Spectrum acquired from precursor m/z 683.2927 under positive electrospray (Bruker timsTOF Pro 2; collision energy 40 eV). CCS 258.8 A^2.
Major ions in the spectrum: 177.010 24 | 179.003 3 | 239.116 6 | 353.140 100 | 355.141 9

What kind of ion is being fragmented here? [2M+Na]+
Monoisotopic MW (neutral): 330.1514
Which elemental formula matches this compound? C17H22N4OS
Can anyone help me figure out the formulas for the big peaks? 353.140 C17H22N4NaOS+; 239.116 C13H16N2NaO+; 177.010 C6H6N2NaOS+
Which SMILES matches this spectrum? Cn1ccnc1SCC(=O)Nc1ccccc1N1CCCCC1
Which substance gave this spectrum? 2-[(1-methyl-1H-imidazol-2-yl)sulfanyl]-N-[2-(piperidin-1-yl)phenyl]acetamide
